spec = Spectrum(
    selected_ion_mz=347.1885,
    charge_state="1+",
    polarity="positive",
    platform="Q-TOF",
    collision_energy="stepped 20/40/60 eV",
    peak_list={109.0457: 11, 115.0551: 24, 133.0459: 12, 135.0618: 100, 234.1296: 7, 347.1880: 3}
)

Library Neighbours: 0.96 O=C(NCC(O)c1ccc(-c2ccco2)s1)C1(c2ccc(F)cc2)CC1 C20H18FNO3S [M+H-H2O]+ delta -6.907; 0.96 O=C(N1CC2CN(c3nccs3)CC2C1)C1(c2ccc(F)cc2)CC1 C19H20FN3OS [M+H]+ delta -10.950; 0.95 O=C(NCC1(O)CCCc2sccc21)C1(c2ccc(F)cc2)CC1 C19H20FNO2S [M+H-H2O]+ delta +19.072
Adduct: [M+H]+
Candidate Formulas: C18H23FN4O2 (+2.1 ppm), C14H28F2O7 (+2.6 ppm), C18H26N4OS (-4.4 ppm), C20H26O5 (+9.2 ppm); 46 CHNOPSFCl formulas within 10 ppm
Formula: C18H23FN4O2
Diagnostic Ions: 109.0457 = fluorobenzyl
Groups: methoxy; tertiary amine; benzene ring; pyrrolidine; aryl fluoride
Smiles: CCn1c(C2CC(OC)CN2CC=Cc2ccc(F)cc2)n[nH]c1=O
